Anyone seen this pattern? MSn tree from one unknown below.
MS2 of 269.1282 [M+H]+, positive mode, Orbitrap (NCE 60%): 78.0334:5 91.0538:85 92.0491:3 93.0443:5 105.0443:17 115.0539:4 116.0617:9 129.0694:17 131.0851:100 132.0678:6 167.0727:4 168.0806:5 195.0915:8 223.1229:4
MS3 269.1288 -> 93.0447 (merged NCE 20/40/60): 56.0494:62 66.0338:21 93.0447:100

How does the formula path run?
C16H17N2O2+ -(C11H12O2)-> C5H5N2+
FORMULA: C16H16N2O2
SMILES: O=C(O)c1cccc(N2CCC(c3ccccc3)C2)n1
